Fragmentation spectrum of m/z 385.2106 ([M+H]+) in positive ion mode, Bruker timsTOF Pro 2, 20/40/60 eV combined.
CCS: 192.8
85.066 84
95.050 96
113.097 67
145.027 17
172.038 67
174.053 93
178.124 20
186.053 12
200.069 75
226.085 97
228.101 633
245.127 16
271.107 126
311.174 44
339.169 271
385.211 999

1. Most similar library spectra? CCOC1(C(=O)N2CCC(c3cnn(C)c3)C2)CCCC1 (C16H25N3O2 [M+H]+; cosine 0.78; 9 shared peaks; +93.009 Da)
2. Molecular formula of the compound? C20H27F3N2O2
3. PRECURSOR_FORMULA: C20H28F3N2O2+
4. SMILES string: CCOC1(C(=O)NC2CCN(c3cccc(C(F)(F)F)c3)CC2)CCCC1
